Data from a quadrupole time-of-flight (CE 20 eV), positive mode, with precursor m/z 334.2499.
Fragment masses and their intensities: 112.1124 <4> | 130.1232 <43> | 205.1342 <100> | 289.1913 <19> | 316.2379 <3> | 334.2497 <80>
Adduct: [M+H]+
Formula: C19H31N3O2
Groups: alcohol, tertiary amine, urea, benzene ring, pyrrolidine
Name: N-[2-(dimethylamino)-3-phenylpropyl]-2-(2-hydroxypropan-2-yl)pyrrolidine-1-carboxamide
Smiles: CN(C)C(CNC(=O)N1CCCC1C(C)(C)O)Cc1ccccc1
